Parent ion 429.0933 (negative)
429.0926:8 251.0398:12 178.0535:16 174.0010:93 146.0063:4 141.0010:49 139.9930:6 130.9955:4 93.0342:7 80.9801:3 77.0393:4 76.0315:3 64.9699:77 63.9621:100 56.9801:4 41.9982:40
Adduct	[M-H]-
Candidate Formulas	C14H19N6O8P (+0.9 ppm), C18H21Cl2F5N2 (+0.9 ppm), C21H22N2O4S2 (-3.5 ppm), C19H22ClF2N2O3P (-4.4 ppm); 145 CHNOPSFCl formulas within 5 ppm
Formula	C21H22N2O4S2
Fragments	178.0535 C6H12NO3S-; 174.0010 C9H4NOS-; 141.0010 C6H5O2S-; 139.9930 C6H4O2S-; 77.0393 C6H5-; 64.9699 HO2S-; 63.9621 O2S-; 41.9982 CNO-
Smiles	c1cc(S(=O)(=O)N(C)CC2CCCO2)ccc1C(=O)Nc1ccc2sccc2c1
Instrument	Orbitrap ID-X, MSn scans merged into one pseudo-MS2
Collision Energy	NCE 20/40/45/60 merged
